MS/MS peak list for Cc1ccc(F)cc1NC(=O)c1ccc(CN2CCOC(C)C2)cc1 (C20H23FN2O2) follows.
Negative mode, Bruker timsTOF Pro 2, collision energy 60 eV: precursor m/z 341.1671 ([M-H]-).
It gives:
- 241.0935 (19.5)
- 241.0887 (36.1)
- 240.0890 (14.5)
- 223.0800 (100.0) C15H10FN-
- 150.0366 (61.4) C8H5FNO-
- 102.0327 (8.1)
CCS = 193.2
